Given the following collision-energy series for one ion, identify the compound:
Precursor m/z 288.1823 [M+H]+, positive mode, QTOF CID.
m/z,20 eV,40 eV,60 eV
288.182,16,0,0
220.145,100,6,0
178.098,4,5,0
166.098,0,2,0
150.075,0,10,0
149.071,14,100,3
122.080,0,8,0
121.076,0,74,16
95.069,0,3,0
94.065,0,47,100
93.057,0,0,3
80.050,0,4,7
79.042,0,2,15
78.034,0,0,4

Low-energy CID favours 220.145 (C12H18N3O+), whereas high-energy CID favours 94.065 (C6H8N+).
{"fragments": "220.145 C12H18N3O+; 149.071 C8H9N2O+; 121.076 C7H9N2+; 94.065 C6H8N+; 79.042 C5H5N+", "formula": "C15H21N5O", "smiles": "CC(CNC(=O)c1ccnc(N(C)C)c1)Cn1ccnc1"}
